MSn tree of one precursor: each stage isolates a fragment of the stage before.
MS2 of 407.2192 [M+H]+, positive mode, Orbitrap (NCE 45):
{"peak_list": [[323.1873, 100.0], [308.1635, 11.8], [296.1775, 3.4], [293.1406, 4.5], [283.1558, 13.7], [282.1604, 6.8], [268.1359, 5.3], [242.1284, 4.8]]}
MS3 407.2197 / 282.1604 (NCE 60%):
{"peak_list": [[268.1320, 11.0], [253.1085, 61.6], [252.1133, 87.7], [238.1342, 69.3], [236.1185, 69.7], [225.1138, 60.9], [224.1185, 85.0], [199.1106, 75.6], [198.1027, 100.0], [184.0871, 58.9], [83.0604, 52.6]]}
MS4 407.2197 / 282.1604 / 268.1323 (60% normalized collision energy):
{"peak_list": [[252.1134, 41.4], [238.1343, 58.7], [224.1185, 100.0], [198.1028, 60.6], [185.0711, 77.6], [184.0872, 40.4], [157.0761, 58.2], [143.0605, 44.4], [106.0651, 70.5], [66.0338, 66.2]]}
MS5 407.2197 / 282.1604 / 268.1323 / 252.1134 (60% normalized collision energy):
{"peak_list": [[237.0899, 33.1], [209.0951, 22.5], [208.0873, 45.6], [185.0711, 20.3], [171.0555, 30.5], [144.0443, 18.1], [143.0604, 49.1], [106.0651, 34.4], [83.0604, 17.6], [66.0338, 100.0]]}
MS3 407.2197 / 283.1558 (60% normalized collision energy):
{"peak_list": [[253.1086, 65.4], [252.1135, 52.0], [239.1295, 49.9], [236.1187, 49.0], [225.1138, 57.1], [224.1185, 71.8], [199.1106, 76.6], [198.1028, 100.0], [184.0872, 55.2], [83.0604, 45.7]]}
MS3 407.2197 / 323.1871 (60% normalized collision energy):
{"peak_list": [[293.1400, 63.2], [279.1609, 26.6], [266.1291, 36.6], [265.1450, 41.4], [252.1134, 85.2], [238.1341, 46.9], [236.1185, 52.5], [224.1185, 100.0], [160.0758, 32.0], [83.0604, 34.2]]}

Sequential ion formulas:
C22H27N6O2+, minus C6H8N2O gives C16H19N4O+
C22H27N6O2+, minus C3H4N2O gives C19H23N4O+
Determine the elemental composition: C22H26N6O2
Which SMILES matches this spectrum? CCC(Nc1cc(C)nc2c(-c3ccc(OC)cc3C)c(C)nn12)c1nc(C)no1
Compound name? Verucerfont
